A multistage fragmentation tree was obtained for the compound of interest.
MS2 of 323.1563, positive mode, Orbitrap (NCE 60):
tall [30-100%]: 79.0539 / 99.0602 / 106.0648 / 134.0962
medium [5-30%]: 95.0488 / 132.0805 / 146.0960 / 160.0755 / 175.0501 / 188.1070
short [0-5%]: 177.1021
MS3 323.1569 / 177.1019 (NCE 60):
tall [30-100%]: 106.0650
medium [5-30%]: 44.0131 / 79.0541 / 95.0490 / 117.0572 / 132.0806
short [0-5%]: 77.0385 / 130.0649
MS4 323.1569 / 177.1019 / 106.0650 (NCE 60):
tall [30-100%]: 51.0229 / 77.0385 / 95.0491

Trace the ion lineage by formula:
C17H21F2N2O2+, minus C7H8F2O gives C10H13N2O+, minus C3H5NO gives C7H8N+
adduct: [M+H]+
formula: C17H20F2N2O2
smiles: NC(=O)c1cccc2c1CCCN2C(=O)C1CCC(F)(F)CC1
